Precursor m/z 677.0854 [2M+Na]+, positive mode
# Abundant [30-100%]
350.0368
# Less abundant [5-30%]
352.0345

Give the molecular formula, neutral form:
C16H10FN3O2S
Which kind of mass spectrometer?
Bruker timsTOF Pro 2
Which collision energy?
40 eV
Collision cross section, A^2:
245.3
